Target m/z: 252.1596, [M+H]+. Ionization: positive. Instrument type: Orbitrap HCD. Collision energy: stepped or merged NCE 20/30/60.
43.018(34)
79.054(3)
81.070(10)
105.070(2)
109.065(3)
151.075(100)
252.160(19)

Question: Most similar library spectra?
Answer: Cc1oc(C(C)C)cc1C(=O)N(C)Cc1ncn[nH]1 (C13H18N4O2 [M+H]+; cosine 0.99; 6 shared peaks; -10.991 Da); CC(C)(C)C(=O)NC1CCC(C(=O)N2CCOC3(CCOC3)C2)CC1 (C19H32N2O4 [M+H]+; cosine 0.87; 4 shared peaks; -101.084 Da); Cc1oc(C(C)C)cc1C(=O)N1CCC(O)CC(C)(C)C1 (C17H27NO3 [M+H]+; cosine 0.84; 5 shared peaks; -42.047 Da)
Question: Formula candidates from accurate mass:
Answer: C14H21NO3 (+0.7 ppm), C7H21N7OS (-2.0 ppm), C11H22FNO4 (-3.8 ppm); 6 CHNOPSFCl formulas within 5 ppm
Question: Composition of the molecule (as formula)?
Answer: C14H21NO3
Question: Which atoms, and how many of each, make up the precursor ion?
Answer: C14H22NO3+
Question: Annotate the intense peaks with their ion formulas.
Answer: 151.075 C9H11O2+; 81.070 C6H9+; 43.018 C2H3O+
Question: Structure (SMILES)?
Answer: Cc1oc(C(C)C)cc1C(=O)NCC1CCCO1
